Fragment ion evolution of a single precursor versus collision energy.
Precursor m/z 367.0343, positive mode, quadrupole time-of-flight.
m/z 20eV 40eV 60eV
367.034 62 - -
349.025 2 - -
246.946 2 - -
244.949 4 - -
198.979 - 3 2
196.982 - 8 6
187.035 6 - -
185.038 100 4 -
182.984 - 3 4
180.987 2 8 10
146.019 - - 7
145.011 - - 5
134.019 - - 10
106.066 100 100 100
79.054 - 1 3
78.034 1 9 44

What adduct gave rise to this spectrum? [M+H]+
Which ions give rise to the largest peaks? 106.066 C7H8N+; 78.034 C5H4N+
Which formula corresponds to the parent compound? C16H15ClN2O2S2
Molecular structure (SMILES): Cc1sc2ccc(Cl)cc2c1S(=O)(=O)NC(C)c1ccccn1
